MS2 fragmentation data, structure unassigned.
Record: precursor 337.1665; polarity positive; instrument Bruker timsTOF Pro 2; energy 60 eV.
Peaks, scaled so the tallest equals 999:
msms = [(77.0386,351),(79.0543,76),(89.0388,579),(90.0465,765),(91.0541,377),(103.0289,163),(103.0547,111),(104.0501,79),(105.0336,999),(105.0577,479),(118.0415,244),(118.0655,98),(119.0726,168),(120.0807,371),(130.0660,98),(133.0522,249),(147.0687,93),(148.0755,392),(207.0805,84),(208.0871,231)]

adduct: [M+H]+
neutral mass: 336.1586
diagnostic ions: 105.0336 = benzoyl; 91.0541 = benzyl/tropylium; 77.0386 = phenyl
formula: C19H20N4O2
rdbe: 12
groups: amide; nitrile; benzene ring; pyridine
smiles: CC(C)C(=O)N(C)Cc1ccc(C(=O)Nc2ccc(C#N)cn2)cc1
